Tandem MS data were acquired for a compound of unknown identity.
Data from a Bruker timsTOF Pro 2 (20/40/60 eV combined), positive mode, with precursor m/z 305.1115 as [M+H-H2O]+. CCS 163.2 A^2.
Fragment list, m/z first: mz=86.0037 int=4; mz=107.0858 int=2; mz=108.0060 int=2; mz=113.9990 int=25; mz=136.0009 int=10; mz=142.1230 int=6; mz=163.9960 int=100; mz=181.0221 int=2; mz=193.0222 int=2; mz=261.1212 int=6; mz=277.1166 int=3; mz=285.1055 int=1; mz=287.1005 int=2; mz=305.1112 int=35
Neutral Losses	CO2 (carbon dioxide) to 261.1212
Formula	C13H17F3N2O4
Smiles	CC(C)CC(CNC(=O)c1ncoc1C(F)(F)F)CC(=O)O
